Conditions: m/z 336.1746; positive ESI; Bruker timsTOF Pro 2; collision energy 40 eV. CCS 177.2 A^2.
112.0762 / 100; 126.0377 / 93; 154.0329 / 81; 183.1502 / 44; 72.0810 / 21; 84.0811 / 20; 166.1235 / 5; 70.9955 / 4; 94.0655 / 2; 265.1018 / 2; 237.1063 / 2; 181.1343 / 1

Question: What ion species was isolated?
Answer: [M+H]+
Question: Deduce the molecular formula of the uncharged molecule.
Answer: C17H25N3O2S
Question: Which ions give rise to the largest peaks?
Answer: 154.0329 C7H8NOS+; 126.0377 C6H8NS+; 112.0762 C6H10NO+
Question: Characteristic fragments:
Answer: 84.0811 = tetrahydropyridinium (piperidine type)
Question: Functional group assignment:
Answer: amide, piperidine, pyrrolidine, thiazole
Question: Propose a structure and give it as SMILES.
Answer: CCc1nc(CC(=O)N2CCC(C(=O)N3CCCC3)CC2)cs1
